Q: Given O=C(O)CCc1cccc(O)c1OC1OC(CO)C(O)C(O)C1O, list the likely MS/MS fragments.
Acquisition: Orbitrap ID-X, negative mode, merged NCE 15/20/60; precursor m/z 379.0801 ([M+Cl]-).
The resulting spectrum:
[mz[122.037]=61; mz[135.045]=26; mz[137.061]=1000; mz[163.040]=265; mz[181.050]=522; mz[343.101]=839]
